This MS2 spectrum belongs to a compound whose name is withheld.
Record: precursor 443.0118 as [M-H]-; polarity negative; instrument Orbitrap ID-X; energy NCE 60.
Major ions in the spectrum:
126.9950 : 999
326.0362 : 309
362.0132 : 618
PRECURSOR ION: C22H14Cl3N2O2-
FRAGMENTS: 362.0132 C21H10Cl2NO-, 126.9950 C6H4ClO-
FORMULA: C22H15Cl3N2O2
RDBE: 15
GROUPS: amide, phenol, nitrile, benzene ring, aryl chloride
SMILES: Cc1cc(C(C#N)c2ccc(Cl)cc2)c(Cl)cc1NC(=O)c1cc(Cl)ccc1O
NAME: ZT-1a
